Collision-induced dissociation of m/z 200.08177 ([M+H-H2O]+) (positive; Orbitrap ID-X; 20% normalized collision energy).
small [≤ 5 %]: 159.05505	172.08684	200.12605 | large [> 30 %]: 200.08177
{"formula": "C11H11N3O2", "precursor_ion": "C11H10N3O+", "neutral_losses": "CO (carbon monoxide) to 172.08684", "smiles": "c1(C(=O)O)cc(C)n(-c2ncccn2)c1C", "name": "2,5-dimethyl-1-(pyrimidin-2-yl)-1H-pyrrole-3-carboxylic acid"}
